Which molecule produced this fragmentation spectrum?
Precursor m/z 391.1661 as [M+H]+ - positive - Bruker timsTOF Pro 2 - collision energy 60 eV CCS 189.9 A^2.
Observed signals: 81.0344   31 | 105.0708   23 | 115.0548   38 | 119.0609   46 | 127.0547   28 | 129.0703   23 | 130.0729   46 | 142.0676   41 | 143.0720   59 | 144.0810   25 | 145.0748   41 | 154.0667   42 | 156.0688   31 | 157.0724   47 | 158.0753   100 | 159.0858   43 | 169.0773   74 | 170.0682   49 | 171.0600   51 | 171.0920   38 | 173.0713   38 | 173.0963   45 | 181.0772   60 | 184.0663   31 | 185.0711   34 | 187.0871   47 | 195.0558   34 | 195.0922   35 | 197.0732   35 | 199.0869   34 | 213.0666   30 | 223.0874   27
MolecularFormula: C23H22N2O4
Deduced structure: Cc1ccc(OCc2ccc(C(=O)N3CCC(=O)Nc4ccccc43)o2)c(C)c1
Name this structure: 5-{5-[(2,4-dimethylphenoxy)methyl]furan-2-carbonyl}-2,3,4,5-tetrahydro-1H-1,5-benzodiazepin-2-one
